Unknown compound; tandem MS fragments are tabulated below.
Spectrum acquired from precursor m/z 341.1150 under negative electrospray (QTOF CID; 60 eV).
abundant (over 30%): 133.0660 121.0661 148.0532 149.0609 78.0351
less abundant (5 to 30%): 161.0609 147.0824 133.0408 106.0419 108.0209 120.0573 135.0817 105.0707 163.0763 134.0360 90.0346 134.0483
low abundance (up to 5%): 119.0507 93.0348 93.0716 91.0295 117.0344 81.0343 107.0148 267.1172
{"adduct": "[M-H]-", "formula": "C18H18N2O5", "rdbe": "11", "groups": "carboxylic acid, amide, benzene ring, pyridine", "smiles": "CC(C)(CNC(=O)c1cccc(C(=O)O)n1)c1ccc2c(c1)OCO2"}
